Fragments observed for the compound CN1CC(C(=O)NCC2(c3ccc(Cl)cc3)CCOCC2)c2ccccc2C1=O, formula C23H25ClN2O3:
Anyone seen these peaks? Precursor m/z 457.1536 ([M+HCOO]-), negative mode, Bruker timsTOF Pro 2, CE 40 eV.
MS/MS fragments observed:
m/z 160.0769: 100 (C10H10NO-)
m/z 103.0555: 16 (C8H7-)
m/z 158.0608: 14 (C10H8NO-)
Ion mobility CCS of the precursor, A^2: 205.0
